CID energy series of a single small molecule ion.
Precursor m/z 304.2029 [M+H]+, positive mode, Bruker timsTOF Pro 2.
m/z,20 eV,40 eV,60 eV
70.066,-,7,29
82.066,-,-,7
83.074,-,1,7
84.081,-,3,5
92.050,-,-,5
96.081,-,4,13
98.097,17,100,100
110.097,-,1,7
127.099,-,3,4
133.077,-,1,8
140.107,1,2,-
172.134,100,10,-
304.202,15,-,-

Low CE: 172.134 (C9H18NO2+) most intense. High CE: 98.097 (C6H12N+) most intense.
{"fragments": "172.134 C9H18NO2+, 98.097 C6H12N+, 96.081 C6H10N+, 70.066 C4H8N+", "formula": "C17H25N3O2", "smiles": "COCC(O)CN1CCC(n2c(C)nc3ccccc32)CC1"}
